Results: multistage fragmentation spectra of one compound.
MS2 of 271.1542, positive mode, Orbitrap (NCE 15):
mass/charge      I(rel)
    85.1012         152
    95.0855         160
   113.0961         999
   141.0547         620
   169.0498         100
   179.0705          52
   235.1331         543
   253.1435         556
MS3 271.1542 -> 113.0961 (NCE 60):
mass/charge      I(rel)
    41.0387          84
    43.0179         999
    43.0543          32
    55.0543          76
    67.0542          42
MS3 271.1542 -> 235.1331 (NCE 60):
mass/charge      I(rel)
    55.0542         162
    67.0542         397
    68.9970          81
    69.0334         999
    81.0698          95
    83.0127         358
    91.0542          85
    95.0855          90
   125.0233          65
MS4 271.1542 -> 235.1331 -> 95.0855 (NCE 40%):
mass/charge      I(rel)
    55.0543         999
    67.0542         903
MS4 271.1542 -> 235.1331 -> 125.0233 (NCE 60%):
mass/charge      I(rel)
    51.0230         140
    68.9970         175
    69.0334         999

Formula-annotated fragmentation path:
C14H23O5+ -(C7H10O4)-> C7H13O+
C14H23O5+ -(H4O2)-> C14H19O3+ -(C7H8O3)-> C7H11+
C14H23O5+ -(H4O2)-> C14H19O3+ -(C8H14)-> C6H5O3+
{"adduct": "[M+H]+", "formula": "C14H22O5", "class": "Pyranones and derivatives", "smiles": "Cc1c(O)cc(CC(O)C(C)C(O)C(C)C)oc1=O"}
